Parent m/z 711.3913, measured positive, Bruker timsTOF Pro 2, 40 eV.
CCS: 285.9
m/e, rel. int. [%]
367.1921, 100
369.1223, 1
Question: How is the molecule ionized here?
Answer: [2M+Na]+
Question: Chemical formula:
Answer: C19H25FN4O
Question: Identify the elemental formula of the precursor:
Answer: C38H50F2N8NaO2+
